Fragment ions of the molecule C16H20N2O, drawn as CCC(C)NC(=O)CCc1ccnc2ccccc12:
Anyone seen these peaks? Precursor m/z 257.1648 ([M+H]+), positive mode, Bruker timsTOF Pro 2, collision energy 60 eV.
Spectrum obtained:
77.0390 31 C6H5+
101.0386 27
115.0546 109
117.0577 59
127.0546 123 C10H7+
130.0667 77 C9H8N+
141.0583 20 C10H7N+
142.0656 109 C10H8N+
143.0734 284 C10H9N+
154.0654 999 C11H8N+
156.0811 830 C11H10N+
Collision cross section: 164.6
